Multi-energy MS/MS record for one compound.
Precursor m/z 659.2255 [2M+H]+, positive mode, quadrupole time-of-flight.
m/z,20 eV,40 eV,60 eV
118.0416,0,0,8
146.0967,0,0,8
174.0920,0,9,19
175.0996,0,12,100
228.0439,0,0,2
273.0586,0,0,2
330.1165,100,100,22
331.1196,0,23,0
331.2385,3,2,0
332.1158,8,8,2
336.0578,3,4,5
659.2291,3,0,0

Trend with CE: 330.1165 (C18H20NO3S+) dominant early, 175.0996 (C11H13NO+) dominant late.
What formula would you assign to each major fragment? 330.1165 C18H20NO3S+; 175.0996 C11H13NO+; 174.0920 C11H12NO+. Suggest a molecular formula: C18H19NO3S. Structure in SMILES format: c1cc(C)ccc1S(=O)(=O)Cc1ccc(C(=O)N2CCC2)cc1.
